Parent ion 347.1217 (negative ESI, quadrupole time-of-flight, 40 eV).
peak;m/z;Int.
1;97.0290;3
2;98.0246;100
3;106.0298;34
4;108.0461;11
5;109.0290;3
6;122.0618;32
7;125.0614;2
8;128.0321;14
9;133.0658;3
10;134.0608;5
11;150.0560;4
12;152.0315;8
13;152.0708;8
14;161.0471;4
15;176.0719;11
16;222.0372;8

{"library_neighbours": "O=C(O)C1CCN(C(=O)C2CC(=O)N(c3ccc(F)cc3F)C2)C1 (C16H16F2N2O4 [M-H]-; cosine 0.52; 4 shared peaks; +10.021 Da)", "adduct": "[M-H]-", "formula": "C18H18F2N2O3", "precursor_ion": "C18H17F2N2O3-", "smiles": "C(C#C)(NC(=O)C1CC(=O)N(c2ccc(F)c(F)c2)C1)C1CCCO1", "name": "1-(3,4-difluorophenyl)-5-oxo-N-[1-(oxolan-2-yl)prop-2-yn-1-yl]pyrrolidine-3-carboxamide"}
